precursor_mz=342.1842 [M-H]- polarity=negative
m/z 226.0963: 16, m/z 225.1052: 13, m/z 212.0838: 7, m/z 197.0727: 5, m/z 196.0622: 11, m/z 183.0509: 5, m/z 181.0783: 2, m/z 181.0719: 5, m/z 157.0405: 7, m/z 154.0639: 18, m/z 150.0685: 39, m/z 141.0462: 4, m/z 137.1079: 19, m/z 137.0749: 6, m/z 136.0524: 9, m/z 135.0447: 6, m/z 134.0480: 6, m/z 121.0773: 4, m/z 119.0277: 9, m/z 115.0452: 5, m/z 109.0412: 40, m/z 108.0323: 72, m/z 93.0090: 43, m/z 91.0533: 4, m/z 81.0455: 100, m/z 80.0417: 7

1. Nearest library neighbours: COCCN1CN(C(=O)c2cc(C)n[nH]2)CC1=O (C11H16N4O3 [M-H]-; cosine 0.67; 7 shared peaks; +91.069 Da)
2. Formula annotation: C19H25N3O3
3. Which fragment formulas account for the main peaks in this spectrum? 109.0412 C5H5N2O-, 108.0323 C5H4N2O-, 81.0455 C4H5N2-
4. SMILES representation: Cc1c(C(=O)N(Cc2ccccc2)C(C)C(=O)O)cnn1C(C)(C)C
5. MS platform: Bruker timsTOF Pro 2
6. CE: 60 eV
7. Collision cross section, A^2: 189.2
